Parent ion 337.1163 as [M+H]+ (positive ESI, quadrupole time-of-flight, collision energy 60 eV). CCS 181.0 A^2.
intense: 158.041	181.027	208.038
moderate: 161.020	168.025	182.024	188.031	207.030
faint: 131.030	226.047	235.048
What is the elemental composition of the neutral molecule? C17H15F3N2O2
What's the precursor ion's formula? C17H16F3N2O2+
Assigned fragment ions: 208.038 C11H5F3N+, 168.025 C11H3FN+
Calculate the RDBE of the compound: 10
Which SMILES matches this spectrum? O=C(NC1CCOCC1)c1ccc(-c2ccc(F)c(F)c2F)cn1
